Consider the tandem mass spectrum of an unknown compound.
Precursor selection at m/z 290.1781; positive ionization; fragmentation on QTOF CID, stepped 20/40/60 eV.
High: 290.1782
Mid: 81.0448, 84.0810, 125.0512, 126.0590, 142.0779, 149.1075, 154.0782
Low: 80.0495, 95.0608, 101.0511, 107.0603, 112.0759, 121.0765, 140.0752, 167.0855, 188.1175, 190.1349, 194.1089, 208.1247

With [M+H]+ as the ion type, we get M = 290.1781 - 1.0073 = 289.1708.
Against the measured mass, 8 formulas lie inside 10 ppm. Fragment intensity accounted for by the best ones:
C15H20FN5 +1.9 ppm, 92%
C12H21F2N5O -2.1 ppm, 92%
C14H25ClFN3 -4.4 ppm, 49%
C10H23N7OS +8.1 ppm, 35%
C12H24FN5S -9.8 ppm, 87%
Coverage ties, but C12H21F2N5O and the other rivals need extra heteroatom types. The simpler C15H20FN5 is right (+1.9 ppm; RDBE 8).
Consistent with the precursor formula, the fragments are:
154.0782 C7H9FN3+, loss of C8H12N2
149.1075 C9H13N2+, loss of C6H8FN3
142.0779 C6H9FN3+, loss of C9H12N2
126.0590 C6H7FN2+, loss of C9H14N3
125.0512 C6H6FN2+, loss of C9H15N3
84.0810 C5H10N+, loss of C10H11FN4; tetrahydropyridinium (piperidine type)
81.0448 C4H5N2+, loss of C11H16FN3
This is 5-fluoro-2,4-dimethyl-6-{4-[(1H-pyrazol-5-yl)methyl]piperidin-1-yl}pyrimidine (C15H20FN5): Cc1nc(C)c(F)c(N2CCC(Cc3ccn[nH]3)CC2)n1
